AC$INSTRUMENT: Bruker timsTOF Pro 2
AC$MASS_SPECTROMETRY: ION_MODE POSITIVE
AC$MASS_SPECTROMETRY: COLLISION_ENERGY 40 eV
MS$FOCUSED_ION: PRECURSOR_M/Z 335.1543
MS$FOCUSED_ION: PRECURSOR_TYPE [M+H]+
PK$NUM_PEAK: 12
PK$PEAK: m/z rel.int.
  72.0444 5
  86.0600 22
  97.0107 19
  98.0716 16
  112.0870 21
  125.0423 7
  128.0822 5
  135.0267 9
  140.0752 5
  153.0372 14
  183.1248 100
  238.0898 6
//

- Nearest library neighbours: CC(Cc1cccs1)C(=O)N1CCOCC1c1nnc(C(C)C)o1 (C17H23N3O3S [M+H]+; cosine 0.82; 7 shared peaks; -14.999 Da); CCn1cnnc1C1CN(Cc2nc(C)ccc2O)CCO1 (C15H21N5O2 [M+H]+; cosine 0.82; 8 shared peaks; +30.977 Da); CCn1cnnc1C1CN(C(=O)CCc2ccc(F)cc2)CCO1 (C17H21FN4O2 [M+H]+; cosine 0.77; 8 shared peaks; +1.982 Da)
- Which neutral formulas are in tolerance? C16H22N4O2S (+2.0 ppm), C13H26ClF3N2S (+3.9 ppm), C11H22F4N4OS (+5.9 ppm); 53 CHNOPSFCl formulas within 10 ppm
- What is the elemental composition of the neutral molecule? C16H22N4O2S
- SMILES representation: CCn1cnnc1C1CN(C(=O)CCCc2cccs2)CCO1
- Any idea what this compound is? 1-[2-(4-ethyl-4H-1,2,4-triazol-3-yl)morpholin-4-yl]-4-(thiophen-2-yl)butan-1-one
